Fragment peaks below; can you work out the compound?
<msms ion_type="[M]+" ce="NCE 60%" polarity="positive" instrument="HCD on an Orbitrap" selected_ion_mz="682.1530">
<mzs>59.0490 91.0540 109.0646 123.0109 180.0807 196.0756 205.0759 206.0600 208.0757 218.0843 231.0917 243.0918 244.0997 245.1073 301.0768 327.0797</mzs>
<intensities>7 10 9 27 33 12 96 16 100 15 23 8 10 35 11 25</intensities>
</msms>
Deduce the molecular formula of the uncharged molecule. C32H32N3O10S2+
What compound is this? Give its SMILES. C(C[n+]1c2ccccc2c(C(=O)N(CCCC(=O)ON2C(=O)CCC2=O)S(=O)(=O)c2ccc(C)cc2)c2ccccc21)CS(=O)(=O)O
